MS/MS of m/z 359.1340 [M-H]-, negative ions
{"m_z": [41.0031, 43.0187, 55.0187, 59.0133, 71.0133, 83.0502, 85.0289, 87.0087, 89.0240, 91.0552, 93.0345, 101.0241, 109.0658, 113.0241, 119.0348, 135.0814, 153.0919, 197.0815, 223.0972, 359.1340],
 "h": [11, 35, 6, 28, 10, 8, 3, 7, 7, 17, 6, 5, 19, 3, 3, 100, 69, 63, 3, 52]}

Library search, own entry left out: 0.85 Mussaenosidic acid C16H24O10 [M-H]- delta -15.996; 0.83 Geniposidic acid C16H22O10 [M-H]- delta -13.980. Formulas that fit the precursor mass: C16H24O9 (-2.1 ppm), C19H22FN2O2P (+2.7 ppm), C13H24F3N2O4P (-3.6 ppm); 42 CHNOPSFCl formulas within 5 ppm. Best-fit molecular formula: C16H24O9. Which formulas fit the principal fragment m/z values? 197.0815 C10H13O4-, 153.0919 C9H13O2-, 135.0814 C9H11O-, 109.0658 C7H9O-, 91.0552 C7H7-, 59.0133 C2H3O2-, 43.0187 C2H3O-, 41.0031 C2HO-. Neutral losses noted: C6H10O5 (an anhydrohexose) to 197.0815. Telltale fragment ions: 59.0133 = acetate or sugar cross-ring ion. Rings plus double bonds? 5. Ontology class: Prenol lipids / Terpene glycosides. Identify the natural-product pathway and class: Terpenoids > Monoterpenoids > Iridoids monoterpenoids. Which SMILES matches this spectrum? C1(OC2OC=C(C(=O)O)C3CCC(C)C23)OC(CO)C(O)C(O)C1O. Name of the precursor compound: 8-Epideoxyloganic acid. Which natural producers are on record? Argylia radiata, Nepeta cataria, among others. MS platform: Orbitrap ID-X, MSn scans merged into one pseudo-MS2. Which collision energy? NCE 20/30/40/60 merged.
